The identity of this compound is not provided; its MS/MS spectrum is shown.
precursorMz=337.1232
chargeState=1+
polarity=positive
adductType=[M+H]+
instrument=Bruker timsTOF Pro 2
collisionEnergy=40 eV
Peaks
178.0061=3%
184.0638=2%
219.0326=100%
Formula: C16H18ClFN4O
Smiles: n1c(-c2ccccc2Cl)c(C(=O)NCC2CC(F)CN2)cn1C
Name: 3-(2-chlorophenyl)-N-{[(2S,4S)-4-fluoropyrrolidin-2-yl]methyl}-1-methyl-1H-pyrazole-4-carboxamide
